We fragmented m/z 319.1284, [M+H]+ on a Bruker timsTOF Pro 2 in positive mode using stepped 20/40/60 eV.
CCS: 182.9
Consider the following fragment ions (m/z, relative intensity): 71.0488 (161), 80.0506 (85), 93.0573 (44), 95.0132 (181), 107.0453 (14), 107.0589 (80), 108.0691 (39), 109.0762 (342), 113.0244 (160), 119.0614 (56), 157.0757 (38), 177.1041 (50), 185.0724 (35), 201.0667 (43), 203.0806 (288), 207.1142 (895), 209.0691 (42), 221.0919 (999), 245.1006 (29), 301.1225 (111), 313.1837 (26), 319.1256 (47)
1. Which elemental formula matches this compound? C16H18N2O5
2. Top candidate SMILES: O=C(Nc1ccc(NC(=O)C2(C(=O)O)CC2)cc1)C1CCCO1
3. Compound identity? 1-{[4-(oxolane-2-amido)phenyl]carbamoyl}cyclopropane-1-carboxylic acid
